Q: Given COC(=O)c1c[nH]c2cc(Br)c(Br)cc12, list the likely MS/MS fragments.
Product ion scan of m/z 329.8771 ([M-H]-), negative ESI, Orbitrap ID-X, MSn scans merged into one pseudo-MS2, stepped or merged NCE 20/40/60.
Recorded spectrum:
m/z;intensidade;atribuição
78.919;932;Br-
249.951;52;C10H5BrNO2-
270.864;236;C8H3Br2N-
297.851;42;C9H2Br2NO-
329.877;999;C10H6Br2NO2-
